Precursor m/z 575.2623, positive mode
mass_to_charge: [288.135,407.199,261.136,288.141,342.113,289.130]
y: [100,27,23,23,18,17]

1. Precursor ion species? [2M+H]+
2. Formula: C15H17N3O3
3. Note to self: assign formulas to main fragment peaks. 288.135 C15H18N3O3+
4. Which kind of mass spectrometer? Bruker timsTOF Pro 2
5. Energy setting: 20 eV
6. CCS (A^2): 233.8
